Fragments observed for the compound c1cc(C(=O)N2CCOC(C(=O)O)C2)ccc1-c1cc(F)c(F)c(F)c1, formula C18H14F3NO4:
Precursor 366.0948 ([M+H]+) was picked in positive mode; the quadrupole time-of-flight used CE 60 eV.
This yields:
157.0451:3 186.0280:2 187.0357:33 206.0339:100 207.0412:60 235.0382:8
CCS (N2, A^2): 184.3
